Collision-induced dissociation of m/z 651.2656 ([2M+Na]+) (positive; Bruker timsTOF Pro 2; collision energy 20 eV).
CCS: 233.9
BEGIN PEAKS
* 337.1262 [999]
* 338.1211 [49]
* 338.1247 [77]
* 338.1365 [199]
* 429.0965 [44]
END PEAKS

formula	C16H18N4O3
